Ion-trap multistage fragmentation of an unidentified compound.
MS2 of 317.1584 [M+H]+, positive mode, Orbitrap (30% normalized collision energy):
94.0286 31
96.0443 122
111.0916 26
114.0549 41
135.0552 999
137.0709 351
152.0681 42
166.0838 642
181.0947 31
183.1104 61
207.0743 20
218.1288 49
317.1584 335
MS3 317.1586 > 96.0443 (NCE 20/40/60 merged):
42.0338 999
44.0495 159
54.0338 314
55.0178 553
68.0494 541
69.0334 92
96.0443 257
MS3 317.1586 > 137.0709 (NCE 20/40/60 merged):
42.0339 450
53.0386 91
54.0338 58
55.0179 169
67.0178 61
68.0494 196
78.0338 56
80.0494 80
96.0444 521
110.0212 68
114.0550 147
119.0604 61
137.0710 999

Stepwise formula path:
C14H20F3N4O+ -(C9H14F3N3)-> C5H6NO+
C14H20F3N4O+ -(C7H11F3N2)-> C7H9N2O+
1. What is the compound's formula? C14H19F3N4O
2. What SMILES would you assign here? Cc1ncc(C(=O)NC2CCCN(CC(F)(F)F)C2)c(C)n1
